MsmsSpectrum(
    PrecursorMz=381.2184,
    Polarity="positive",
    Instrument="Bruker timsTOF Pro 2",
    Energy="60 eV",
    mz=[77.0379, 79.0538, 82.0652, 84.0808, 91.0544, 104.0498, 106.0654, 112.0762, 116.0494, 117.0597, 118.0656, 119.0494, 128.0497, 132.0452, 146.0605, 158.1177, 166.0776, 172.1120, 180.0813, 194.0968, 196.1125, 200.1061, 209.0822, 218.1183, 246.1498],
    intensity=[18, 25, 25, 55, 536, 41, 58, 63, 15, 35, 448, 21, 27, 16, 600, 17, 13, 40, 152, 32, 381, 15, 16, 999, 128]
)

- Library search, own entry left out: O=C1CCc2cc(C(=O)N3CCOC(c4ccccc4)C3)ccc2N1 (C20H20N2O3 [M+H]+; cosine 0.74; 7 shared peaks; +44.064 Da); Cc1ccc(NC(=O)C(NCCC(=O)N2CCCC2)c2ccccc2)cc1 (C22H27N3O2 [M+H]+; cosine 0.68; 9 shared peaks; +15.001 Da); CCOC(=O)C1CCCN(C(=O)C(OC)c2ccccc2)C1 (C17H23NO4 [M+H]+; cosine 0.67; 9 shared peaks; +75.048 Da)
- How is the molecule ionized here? [M+H]+
- Formulas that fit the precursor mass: C13H29FN8O2S (-1.8 ppm), C23H28N2O3 (+3.0 ppm), C17H30F2N2O5 (-3.0 ppm), C16H25FN8O2 (+7.0 ppm), C20H30ClFN4 (-8.4 ppm); 50 CHNOPSFCl formulas within 10 ppm
- Provide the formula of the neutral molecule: C23H28N2O3
- Key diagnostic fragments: 91.0544 = benzyl/tropylium; 84.0808 = tetrahydropyridinium (piperidine type)
- What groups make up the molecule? ester, amide, tertiary amine, benzene ring, piperidine
- Please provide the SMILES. CCOC(=O)C1CCN(C(C(=O)Nc2ccc(C)cc2)c2ccccc2)CC1
